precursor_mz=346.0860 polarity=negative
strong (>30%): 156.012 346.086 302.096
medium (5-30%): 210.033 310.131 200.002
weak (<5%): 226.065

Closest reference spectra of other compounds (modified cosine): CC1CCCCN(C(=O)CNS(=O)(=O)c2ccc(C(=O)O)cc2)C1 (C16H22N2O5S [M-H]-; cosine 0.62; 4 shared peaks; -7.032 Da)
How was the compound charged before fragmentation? [M-H]-
Which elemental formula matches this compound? C16H17N3O4S
Composition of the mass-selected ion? C16H16N3O4S-
Annotated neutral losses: CO2 (carbon dioxide) to 302.096
Top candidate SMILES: Cc1ncc2c(n1)CCC(NS(=O)(=O)c1cccc(C(=O)O)c1)C2
MS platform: Orbitrap ID-X
Which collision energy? NCE 20
